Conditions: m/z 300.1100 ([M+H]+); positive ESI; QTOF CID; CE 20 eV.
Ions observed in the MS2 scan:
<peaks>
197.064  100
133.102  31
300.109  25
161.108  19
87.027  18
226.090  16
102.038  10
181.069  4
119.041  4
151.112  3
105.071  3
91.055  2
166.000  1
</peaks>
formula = C14H21NO2S2
smiles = CC(C)(C)c1ccc(S(=O)(=O)NCC2CSC2)cc1
